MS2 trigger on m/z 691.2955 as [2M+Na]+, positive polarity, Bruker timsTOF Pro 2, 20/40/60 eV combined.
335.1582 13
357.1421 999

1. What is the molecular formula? C17H22N2O5
